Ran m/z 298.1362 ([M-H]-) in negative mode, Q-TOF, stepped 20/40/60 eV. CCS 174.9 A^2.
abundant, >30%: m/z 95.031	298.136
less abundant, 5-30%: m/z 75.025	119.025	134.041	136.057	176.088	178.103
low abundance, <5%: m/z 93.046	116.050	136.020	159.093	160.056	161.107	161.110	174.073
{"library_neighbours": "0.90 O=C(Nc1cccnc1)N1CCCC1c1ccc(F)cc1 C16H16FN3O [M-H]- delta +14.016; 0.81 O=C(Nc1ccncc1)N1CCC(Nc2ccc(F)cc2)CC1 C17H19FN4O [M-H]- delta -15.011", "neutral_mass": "299.1434", "formula": "C17H18FN3O", "fragments": "178.103 C11H13FN-; 119.025 C6H3N2O-; 95.031 C6H4F-", "rdbe": "10", "smiles": "c1(NC(=O)N2CC(C)CC2c2cccc(F)c2)cccnc1"}
